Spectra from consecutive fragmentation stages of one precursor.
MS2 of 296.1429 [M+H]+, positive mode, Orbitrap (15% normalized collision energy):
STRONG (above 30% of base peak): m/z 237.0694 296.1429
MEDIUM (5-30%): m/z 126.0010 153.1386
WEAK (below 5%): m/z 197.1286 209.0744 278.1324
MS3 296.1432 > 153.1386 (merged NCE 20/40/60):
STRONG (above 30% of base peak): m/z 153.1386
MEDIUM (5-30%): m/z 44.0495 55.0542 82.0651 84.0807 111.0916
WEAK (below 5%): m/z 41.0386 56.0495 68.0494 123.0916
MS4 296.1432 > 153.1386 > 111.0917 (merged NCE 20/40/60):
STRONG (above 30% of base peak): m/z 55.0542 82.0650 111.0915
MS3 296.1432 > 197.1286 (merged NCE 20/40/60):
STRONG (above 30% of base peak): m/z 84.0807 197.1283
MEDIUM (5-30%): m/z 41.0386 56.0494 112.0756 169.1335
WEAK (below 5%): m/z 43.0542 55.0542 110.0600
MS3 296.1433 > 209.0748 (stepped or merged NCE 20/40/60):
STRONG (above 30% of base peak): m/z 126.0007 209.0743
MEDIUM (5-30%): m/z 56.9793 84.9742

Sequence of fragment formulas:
C14H22N3O2S+ -(C5H5NO2S)-> C9H17N2+ -(C3H6)-> C6H11N2+
C14H22N3O2S+ -(C4H5NS)-> C10H17N2O2+
C14H22N3O2S+ -(C4H9NO)-> C10H13N2OS+
Formula: C14H21N3O2S
Smiles: C(C)CNC(=O)C1CCCN(C(=O)c2csnc2C)C1
